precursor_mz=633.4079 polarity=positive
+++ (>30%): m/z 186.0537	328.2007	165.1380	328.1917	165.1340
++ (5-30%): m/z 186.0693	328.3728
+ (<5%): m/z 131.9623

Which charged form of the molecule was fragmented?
[2M+Na]+
Mass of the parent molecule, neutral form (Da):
305.2103
Which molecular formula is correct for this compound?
C17H27N3O2
Peak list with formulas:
328.2007 C17H27N3NaO2+, 186.0537 C9H9NNaO2+, 165.1380 C10H17N2+
Identify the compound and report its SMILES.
CCOc1cccc(CC(=O)NCCN2CCCC2(C)C)n1
Chemical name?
N-[2-(2,2-dimethylpyrrolidin-1-yl)ethyl]-2-(6-ethoxypyridin-2-yl)acetamide
Which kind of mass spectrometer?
Bruker timsTOF Pro 2
CE:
60 eV
CCS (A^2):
262.0
